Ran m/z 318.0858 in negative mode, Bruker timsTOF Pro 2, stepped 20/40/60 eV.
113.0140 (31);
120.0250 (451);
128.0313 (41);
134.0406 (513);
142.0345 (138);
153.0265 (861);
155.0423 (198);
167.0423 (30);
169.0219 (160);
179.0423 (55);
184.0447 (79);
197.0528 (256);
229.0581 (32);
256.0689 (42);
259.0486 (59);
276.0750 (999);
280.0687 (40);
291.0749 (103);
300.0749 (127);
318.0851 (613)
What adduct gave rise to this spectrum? [M-H]-
Which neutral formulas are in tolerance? C16H12F3N3O (-0.5 ppm), C8H16F3N5O3S (+1.5 ppm), C11H15F2N5O2S (+5.1 ppm); 61 CHNOPSFCl formulas within 10 ppm
Composition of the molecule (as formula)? C16H12F3N3O
In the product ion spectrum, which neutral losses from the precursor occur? C2H2O (ketene) to 276.0750
rdbe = 11
What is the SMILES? Fc1cc(NC(C)=O)c(NCc2cc(F)ccc2C#N)cc1F
